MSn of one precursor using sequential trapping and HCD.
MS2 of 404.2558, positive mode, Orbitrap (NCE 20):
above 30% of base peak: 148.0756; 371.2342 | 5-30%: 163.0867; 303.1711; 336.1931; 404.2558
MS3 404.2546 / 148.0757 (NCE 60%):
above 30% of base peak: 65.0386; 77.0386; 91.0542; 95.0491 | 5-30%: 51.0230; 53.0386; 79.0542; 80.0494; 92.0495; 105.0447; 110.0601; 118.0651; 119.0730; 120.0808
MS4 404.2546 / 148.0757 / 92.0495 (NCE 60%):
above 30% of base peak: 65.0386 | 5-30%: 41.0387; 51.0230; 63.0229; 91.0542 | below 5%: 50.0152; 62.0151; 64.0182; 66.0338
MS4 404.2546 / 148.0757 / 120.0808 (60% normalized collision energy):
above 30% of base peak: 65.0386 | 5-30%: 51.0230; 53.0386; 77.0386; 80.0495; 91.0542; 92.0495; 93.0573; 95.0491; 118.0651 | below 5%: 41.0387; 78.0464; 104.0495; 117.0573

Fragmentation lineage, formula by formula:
C22H34N3O4+, minus C13H24N2O3 gives C9H10NO+, minus C3H4O gives C6H6N+
C22H34N3O4+, minus C13H24N2O3 gives C9H10NO+, minus CO gives C8H10N+
Adduct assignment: [M+H]+
Which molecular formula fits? C22H33N3O4
Output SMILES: O=C(CCc1ccc(CNC(C(=O)OC2CCCC2)C2CCCCC2)cn1)NO
Compound: HDAC-IN-3
